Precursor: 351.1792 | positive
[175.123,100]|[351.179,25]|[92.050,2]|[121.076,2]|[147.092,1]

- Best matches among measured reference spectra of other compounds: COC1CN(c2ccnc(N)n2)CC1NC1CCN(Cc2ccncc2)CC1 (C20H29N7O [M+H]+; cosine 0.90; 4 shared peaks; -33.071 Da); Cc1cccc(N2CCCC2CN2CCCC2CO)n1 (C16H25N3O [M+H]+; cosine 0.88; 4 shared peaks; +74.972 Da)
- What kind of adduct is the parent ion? [M+H]+
- Neutral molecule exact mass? 350.1718
- Candidate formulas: C18H21F3N4 (+0.3 ppm), C13H19FN10O (-2.3 ppm), C15H22F4N4O (-3.0 ppm); 23 CHNOPSFCl formulas within 5 ppm
- Which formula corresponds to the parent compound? C18H21F3N4
- Structure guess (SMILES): CN(c1ncccc1C(F)(F)F)C1CCCN(Cc2ccncc2)C1
- Instrument: Orbitrap ID-X
- Collision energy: NCE 30
